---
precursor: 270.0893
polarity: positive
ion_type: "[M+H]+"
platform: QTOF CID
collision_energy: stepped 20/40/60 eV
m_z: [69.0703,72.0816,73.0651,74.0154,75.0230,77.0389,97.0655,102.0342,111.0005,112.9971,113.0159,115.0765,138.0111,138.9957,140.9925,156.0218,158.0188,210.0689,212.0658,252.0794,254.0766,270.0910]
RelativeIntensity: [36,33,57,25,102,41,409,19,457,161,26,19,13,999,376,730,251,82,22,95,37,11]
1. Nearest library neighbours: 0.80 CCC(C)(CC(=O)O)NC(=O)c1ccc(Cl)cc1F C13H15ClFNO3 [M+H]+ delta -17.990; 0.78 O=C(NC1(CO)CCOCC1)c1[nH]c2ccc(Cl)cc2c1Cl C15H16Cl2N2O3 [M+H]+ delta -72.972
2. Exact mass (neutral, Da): 269.0819
3. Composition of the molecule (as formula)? C13H16ClNO3
4. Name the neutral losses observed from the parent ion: H2O (water) to 252.0794; C2H4O2 (acetic acid) to 210.0689
5. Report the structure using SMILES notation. CCC(C)(CC(=O)O)NC(=O)c1ccccc1Cl
